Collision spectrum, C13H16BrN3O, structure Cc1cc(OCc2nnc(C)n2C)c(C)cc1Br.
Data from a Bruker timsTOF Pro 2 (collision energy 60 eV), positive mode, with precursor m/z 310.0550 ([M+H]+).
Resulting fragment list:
masses = [91.054, 96.056, 110.071, 111.079];
heights = [3, 11, 9, 100];
CCS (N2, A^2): 167.8
